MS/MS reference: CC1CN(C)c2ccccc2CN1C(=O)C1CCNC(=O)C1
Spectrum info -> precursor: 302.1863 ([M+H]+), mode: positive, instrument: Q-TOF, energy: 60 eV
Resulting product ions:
• {80.049, 6}
• {91.055, 41}
• {105.070, 11}
• {106.065, 11}
• {107.061, 5}
• {117.058, 15}
• {118.066, 32}
• {120.081, 14}
• {121.076, 20}
• {123.092, 7}
• {125.071, 7}
• {130.065, 36}
• {131.072, 23}
• {132.081, 17}
• {134.097, 15}
• {135.094, 6}
• {137.108, 5}
• {144.081, 100}
• {145.087, 51}
• {148.112, 9}
CCS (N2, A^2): 166.9
